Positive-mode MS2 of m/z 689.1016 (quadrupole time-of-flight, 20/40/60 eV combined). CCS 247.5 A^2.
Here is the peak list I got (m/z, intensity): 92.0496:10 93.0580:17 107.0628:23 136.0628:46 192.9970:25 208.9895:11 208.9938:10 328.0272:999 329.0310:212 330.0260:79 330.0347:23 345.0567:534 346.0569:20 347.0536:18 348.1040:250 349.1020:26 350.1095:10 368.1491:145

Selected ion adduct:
[2M+H]+
Assigned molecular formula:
C16H12N2O5S
What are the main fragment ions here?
328.0272 C16H10NO5S+, 136.0628 C7H8N2O+
What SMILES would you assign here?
NC(=O)c1cccc(NS(=O)(=O)c2ccc3oc(=O)ccc3c2)c1
Compound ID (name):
3-(2-oxo-2H-chromene-6-sulfonamido)benzamide
